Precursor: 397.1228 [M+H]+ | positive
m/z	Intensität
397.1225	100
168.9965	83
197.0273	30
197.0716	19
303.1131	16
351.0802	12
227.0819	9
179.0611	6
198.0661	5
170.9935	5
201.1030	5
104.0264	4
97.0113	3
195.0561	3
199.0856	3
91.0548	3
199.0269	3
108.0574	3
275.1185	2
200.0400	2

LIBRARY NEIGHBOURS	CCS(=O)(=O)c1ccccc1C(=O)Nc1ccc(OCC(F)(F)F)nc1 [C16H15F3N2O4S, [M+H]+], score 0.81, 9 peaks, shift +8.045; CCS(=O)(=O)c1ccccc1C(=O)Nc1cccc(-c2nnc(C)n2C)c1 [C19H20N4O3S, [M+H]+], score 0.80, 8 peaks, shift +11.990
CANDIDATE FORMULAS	C13H24F4N2O3S2 (-2.3 ppm), C21H20N2O4S (+2.9 ppm), C19H17FN6OS (-3.4 ppm), C14H28F3O3PS2 (-3.6 ppm), C11H22ClN8O4P (-8.8 ppm); 181 CHNOPSFCl formulas within 10 ppm
FORMULA	C21H20N2O4S
FRAGMENTS	351.0802 C19H15N2O3S+, 303.1131 C19H15N2O2+, 197.0716 C12H9N2O+, 197.0273 C9H9O3S+, 168.9965 C7H5O3S+
NAME	2-(ethanesulfonyl)-N-[6-(4-methylphenoxy)pyridin-3-yl]benzamide
SMILES	CCS(=O)(=O)c1ccccc1C(=O)Nc1ccc(Oc2ccc(C)cc2)nc1
INSTRUMENT	Bruker timsTOF Pro 2
COLLISION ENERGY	stepped 20/40/60 eV
CCS	198.2
